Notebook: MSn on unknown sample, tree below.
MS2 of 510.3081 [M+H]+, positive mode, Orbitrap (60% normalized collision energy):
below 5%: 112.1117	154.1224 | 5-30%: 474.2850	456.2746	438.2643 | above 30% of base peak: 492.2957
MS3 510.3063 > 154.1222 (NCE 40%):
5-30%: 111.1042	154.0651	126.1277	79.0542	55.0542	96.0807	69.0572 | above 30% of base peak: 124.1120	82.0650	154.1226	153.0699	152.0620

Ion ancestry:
C27H44NO8+ -(C18H28O7)-> C9H16NO+
Question: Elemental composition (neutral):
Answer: C27H43NO8
Question: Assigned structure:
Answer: CC1CCC2N(C1)CC1C(C(O)C(O)C3(O)C1CC14OC5(O)C(O)CCC1(C)C5CC(O)C34)C2(C)O
Question: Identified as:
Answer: Germine
